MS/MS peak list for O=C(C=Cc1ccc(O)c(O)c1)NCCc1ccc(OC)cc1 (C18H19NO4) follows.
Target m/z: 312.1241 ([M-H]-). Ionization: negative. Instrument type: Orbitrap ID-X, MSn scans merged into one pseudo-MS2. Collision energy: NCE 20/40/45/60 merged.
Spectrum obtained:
Medium [5-30%]: 134.037 / 147.045 / 148.053 / 160.040 / 190.051. Large [>30%]: 135.045 / 178.051 / 312.124.
